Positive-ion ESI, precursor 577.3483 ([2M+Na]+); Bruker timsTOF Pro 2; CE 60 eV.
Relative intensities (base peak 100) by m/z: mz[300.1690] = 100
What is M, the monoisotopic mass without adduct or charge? 277.1790
Formula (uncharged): C15H23N3O2
